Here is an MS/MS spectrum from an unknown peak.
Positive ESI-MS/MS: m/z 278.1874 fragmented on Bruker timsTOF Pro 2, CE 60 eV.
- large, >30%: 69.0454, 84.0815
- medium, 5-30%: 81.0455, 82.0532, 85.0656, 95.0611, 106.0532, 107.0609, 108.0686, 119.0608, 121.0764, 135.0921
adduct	[M+H]+
diagnostic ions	84.0815 = tetrahydropyridinium (piperidine type)
formula	C15H23N3O2
smiles	COC1(CC(=O)N2CCCCC2c2ncc[nH]2)CCC1
